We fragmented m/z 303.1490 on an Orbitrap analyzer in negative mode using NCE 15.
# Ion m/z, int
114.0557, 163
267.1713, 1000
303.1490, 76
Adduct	[M+Cl]-
Formula	C14H24N2O3
Groups	carboxylic acid, urea
Smiles	CC(NC(=O)NC1CC(C(=O)O)C1)C1CCCCC1
